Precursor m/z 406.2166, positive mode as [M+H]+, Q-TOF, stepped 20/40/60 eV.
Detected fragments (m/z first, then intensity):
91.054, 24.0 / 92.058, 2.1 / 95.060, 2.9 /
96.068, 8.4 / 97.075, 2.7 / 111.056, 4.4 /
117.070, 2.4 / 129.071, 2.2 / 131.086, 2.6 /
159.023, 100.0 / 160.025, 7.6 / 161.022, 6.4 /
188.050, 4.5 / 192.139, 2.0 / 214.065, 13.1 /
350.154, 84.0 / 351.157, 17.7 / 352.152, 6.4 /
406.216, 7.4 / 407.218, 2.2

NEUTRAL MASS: 405.2086
CANDIDATE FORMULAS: C13H33ClFN7O2S (+1.0 ppm), C21H31N3O3S (+1.8 ppm), C16H31F4N3O2S (+5.0 ppm); 77 CHNOPSFCl formulas within 10 ppm
FORMULA: C21H31N3O3S
PRECURSOR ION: C21H32N3O3S+
FRAGMENTS: 350.154 C17H24N3O3S+, 96.068 C5H8N2+, 91.054 C7H7+
SMILES: C(CCOC1CN(S(=O)(=O)c2c(C)nn(C(C)(C)C)c2C)C1)c1ccccc1
